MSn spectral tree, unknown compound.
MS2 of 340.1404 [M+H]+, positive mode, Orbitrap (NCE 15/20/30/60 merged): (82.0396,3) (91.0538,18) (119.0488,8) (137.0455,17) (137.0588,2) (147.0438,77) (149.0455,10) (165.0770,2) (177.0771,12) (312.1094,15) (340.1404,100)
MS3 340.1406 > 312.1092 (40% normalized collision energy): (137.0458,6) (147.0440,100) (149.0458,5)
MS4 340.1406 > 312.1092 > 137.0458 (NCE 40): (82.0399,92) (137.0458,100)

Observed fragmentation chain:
C17H18N5O3+ -(C2H4)-> C15H14N5O3+ -(C10H9NO2)-> C5H5N4O+
formula: C17H17N5O3
smiles: CCOc1nccn2c(CNC(=O)c3ccc(C(C)=O)cc3)nnc12
